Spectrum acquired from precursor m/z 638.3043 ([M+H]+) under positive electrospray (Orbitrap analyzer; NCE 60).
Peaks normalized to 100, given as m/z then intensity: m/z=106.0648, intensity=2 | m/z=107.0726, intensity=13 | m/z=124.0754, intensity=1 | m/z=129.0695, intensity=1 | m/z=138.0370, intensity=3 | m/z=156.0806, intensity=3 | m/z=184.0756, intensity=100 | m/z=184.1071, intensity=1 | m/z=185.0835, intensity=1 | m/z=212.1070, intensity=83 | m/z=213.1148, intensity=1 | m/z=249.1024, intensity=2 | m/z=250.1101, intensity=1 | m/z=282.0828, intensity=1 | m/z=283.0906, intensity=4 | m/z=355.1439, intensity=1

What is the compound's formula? C38H43N3O4S
Write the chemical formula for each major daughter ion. 212.1070 C14H14NO+; 184.0756 C12H10NO+; 107.0726 C7H9N+
Name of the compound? Fiboflapon
Translate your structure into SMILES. CCOc1ccc(-c2ccc(Cn3c(CC(C)(C)C(=O)O)c(SC(C)(C)C)c4cc(OCc5ccc(C)cn5)ccc43)cc2)cn1
